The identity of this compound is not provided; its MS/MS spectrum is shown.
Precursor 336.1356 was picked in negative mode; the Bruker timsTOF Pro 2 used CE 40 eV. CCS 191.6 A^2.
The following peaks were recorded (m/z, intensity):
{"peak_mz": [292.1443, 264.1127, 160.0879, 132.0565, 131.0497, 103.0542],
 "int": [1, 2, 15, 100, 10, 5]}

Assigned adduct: [M-H]-. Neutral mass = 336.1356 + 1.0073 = 337.1429 Da.
Elemental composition C19H19N3O3 (+0.7 ppm, RDBE 12), picked from 50 formulas within 10 ppm.
Breaking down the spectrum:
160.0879 C9H10N3-, loss of C10H8O3
132.0565 C7H6N3-, loss of C12H12O3
131.0497 C9H7O-, loss of C10H11N3O2
103.0542 C8H7-, loss of C11H11N3O3
Match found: C19H19N3O3 / CCn1c(NC(=O)CCc2ccccc2C(=O)O)nc2ccccc21
